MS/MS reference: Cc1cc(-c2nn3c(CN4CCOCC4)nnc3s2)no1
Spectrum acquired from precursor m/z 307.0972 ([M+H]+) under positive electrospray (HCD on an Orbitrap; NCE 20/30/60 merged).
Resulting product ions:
307.0975 (48) / 100.0753 (999) / 72.0804 (34) / 70.0648 (78) / 56.0492 (59).
